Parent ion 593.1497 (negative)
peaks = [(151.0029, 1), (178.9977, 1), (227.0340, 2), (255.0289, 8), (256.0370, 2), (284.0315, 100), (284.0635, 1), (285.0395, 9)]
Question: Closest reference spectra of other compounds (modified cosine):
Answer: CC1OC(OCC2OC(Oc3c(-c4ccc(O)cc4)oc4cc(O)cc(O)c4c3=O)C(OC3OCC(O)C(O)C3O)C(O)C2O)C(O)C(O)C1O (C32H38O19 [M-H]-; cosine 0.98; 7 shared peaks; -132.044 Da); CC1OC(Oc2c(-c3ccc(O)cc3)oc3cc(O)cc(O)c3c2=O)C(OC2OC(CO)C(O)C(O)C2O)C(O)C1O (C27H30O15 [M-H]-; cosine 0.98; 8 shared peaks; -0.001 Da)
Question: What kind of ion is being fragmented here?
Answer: [M-H]-
Question: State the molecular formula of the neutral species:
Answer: C27H30O15
Question: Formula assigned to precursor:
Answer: C27H29O15-
Question: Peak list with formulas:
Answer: 285.0395 C15H9O6-; 284.0315 C15H8O6-; 255.0289 C14H7O5-
Question: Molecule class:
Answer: Phenylpropanoids and polyketides > Flavonoids > Flavonoid glycosides
Question: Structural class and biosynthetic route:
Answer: Shikimates and Phenylpropanoids > Flavonoids > Flavonols
Question: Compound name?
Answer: Kaempferol-3-glucorhamnoside
Question: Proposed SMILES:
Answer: CC1OC(OC2C(Oc3c(-c4ccc(O)cc4)oc4cc(O)cc(O)c4c3=O)OC(CO)C(O)C2O)C(O)C(O)C1O
Question: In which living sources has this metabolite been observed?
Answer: Ginkgo biloba, Clitoria ternatea and 10 more
Question: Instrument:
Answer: Orbitrap ID-X
Question: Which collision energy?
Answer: NCE 45
